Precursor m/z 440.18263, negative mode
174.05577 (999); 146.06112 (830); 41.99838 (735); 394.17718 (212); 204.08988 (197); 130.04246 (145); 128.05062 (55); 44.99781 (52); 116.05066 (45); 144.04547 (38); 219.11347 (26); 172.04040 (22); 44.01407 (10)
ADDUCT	[M+HCOO]-
NEUTRAL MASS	395.1845
CANDIDATE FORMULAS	C22H25N3O4 (-0.2 ppm), C14H26F5N3O4 (+0.2 ppm), C12H29ClF3N7S (-0.4 ppm), C12H26FN9O3S (-4.8 ppm), C21H30ClNO4 (-4.8 ppm); 44 CHNOPSFCl formulas within 5 ppm
FORMULA	C22H25N3O4
SMILES	COc1ccc(C(=O)N2CCCC2)cc1NC(=O)NC1c2ccccc2CC1O
INSTRUMENT	Orbitrap ID-X, MSn scans merged into one pseudo-MS2
COLLISION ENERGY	merged NCE 15/20/40/60
